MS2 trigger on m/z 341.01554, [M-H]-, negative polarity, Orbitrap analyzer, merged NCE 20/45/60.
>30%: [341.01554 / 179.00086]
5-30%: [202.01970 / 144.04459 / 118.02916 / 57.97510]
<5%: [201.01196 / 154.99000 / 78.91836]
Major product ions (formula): 118.02916 C7H4NO-. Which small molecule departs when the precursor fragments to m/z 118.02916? C10H6ClNOS. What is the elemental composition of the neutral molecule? C17H11ClN2O2S. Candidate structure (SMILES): O=C(Nc1nc2c(s1)COc1ccccc1-2)c1ccccc1Cl.
